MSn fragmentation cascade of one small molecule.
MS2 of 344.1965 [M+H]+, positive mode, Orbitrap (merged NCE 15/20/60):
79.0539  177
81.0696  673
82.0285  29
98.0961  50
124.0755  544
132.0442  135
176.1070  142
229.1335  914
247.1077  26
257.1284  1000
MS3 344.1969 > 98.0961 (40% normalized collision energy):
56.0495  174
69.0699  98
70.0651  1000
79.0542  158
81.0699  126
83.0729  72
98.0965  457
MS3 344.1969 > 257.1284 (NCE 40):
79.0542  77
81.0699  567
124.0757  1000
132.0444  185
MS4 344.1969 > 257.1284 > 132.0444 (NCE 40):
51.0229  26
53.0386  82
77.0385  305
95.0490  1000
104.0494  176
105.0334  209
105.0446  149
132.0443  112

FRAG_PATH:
C19H26N3O3+ -(C13H14N2O3)-> C6H12N+
C19H26N3O3+ -(C4H9NO)-> C15H17N2O2+ -(C7H11NO)-> C8H6NO+
Anyone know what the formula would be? C19H25N3O3
Inferred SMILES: O=C(C(NC(=O)N1CCCC2CC21)c1ccccc1)N1CCOCC1
Proper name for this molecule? N-[2-(morpholin-4-yl)-2-oxo-1-phenylethyl]-2-azabicyclo[4.1.0]heptane-2-carboxamide
